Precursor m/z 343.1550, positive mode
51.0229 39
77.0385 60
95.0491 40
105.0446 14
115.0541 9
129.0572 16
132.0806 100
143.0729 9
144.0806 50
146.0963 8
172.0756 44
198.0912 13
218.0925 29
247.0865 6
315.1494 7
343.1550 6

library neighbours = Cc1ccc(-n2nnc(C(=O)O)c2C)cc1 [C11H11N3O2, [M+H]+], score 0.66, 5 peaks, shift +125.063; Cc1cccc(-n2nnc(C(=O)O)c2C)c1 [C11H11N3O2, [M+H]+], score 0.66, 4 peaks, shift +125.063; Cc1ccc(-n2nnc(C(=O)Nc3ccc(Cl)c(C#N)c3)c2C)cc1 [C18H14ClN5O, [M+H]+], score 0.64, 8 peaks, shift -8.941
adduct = [M+H]+
formula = C21H18N4O
precursor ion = C21H19N4O+
diagnostic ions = 77.0385 = phenyl
rdbe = 15
smiles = CCc1c(C(=O)Nc2ccc3ccccc3c2)nnn1-c1ccccc1
instrument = Orbitrap ID-X, MSn scans merged into one pseudo-MS2
collision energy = merged NCE 20/30/40/60
